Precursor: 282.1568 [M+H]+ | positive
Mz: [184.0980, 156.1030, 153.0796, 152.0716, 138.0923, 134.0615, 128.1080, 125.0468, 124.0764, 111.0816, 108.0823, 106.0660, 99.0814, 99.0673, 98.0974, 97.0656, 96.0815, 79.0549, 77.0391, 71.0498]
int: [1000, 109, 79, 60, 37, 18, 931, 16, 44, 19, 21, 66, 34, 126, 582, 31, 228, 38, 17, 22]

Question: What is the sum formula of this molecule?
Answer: C12H19N5O3
Question: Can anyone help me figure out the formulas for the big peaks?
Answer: 184.0980 C9H14NO3+; 128.1080 C7H14NO+; 99.0673 C3H7N4+; 98.0974 C6H12N+; 96.0815 C6H10N+
Question: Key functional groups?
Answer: amide, lactam, methoxy
Question: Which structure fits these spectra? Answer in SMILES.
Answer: COC1CCCCN(CC(=O)Nc2ncnn2C)C1=O
Question: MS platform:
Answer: Bruker timsTOF Pro 2
Question: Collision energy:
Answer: 40 eV
Question: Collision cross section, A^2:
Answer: 162.1
